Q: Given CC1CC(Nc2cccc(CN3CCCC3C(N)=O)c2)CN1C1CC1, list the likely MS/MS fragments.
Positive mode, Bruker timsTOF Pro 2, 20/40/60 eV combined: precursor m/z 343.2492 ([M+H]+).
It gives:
343.2500 : 100 | 298.2286 : 11 | 229.1707 : 11 | 187.1238 : 14 | 172.1127 : 4 | 170.0973 : 12 | 158.0969 : 3 | 155.0740 : 4 | 146.0970 : 12 | 144.0815 : 7 | 132.0811 : 3 | 124.1125 : 4 | 123.1045 : 3 | 122.0972 : 6 | 108.0814 : 9 | 84.0812 : 10
CCS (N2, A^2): 178.7
